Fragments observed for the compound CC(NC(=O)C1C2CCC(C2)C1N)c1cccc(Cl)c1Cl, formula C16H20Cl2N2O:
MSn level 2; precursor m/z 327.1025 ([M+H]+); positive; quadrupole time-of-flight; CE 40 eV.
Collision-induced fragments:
> 172.993 1000 "C8H7Cl2+"
> 137.017 180 "C8H6Cl+"
> 72.045 141 "C3H6NO+"
> 138.093 111 "C8H12NO+"
> 93.071 68 "C7H9+"
> 95.086 63 "C7H11+"
> 121.065 44 "C8H9O+"
> 94.066 42 "C6H8N+"
> 102.047 36 "C8H6+"
> 110.097 34 "C7H12N+"
> 217.120 29
> 177.090 28
> 96.082 25 "C6H10N+"
> 101.039 24 "C8H5+"
CCS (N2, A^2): 178.0
